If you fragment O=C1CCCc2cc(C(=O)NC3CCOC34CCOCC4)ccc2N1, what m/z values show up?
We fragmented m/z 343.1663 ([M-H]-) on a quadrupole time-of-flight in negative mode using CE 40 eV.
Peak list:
118.066:11 160.077:100 202.087:27 203.082:22 283.147:30 301.155:19 313.157:38 343.168:52
Ion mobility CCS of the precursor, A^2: 196.8
